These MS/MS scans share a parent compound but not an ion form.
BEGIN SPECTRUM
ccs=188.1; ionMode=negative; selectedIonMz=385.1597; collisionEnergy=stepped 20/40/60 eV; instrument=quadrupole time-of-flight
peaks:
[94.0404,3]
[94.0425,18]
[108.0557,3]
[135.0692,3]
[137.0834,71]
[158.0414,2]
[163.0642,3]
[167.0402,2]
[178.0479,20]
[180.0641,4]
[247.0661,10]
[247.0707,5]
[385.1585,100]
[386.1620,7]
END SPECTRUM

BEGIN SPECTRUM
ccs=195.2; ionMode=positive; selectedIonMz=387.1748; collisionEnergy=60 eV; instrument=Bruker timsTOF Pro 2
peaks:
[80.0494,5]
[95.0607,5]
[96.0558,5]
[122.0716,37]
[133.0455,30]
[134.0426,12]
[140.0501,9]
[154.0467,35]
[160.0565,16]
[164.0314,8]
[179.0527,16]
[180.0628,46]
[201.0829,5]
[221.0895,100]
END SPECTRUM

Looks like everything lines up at 386.1670 from 385.1597 as [M-H]-; 386.1675 from 387.1748 as [M+H]+ neutral.
From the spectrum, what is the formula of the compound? C19H20F2N6O. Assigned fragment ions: from the [M+H]+ precursor, 221.0895 C12H11F2N2+; 122.0716 C6H8N3+; 96.0558 C4H6N3+; 95.0607 C5H7N2+; 80.0494 C5H6N+. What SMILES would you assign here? Cc1nn(-c2ccc(F)cc2F)c(C)c1CC(=O)NCCNc1ncccn1.
